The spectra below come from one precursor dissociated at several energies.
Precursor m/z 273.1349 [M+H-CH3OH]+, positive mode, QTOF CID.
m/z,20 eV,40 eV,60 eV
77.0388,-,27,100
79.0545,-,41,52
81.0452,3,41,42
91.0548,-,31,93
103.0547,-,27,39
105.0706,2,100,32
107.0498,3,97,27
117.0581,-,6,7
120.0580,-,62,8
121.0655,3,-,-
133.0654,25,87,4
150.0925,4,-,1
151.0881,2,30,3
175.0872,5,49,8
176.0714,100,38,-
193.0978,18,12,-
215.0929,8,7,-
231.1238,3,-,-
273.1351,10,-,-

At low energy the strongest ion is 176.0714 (C10H10NO2+), but at high energy 77.0388 (C6H5+) outgrows it.
Fragments	193.0978 C10H13N2O2+, 176.0714 C10H10NO2+, 175.0872 C10H11N2O+, 151.0881 C8H11N2O+, 133.0654 C9H9O+, 107.0498 C7H7O+, 105.0706 C8H9+, 103.0547 C8H7+
Formula	C15H20N4O3
Smiles	c1(CNC(=O)N2CCCC2c2ccc(COC)o2)cc[nH]n1
Name	2-[5-(methoxymethyl)furan-2-yl]-N-[(1H-pyrazol-3-yl)methyl]pyrrolidine-1-carboxamide
